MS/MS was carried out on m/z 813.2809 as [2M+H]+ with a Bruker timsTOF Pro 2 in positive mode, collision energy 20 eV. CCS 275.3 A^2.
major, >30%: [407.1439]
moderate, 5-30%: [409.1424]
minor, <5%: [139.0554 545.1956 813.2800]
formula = C20H23FN2O4S
fragments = 139.0554 C8H8FO+
smiles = COc1ccc(CN(C)C(=O)c2cccc(S(=O)(=O)N3CCCC3)c2)cc1F
name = N-[(3-fluoro-4-methoxyphenyl)methyl]-N-methyl-3-(pyrrolidine-1-sulfonyl)benzamide
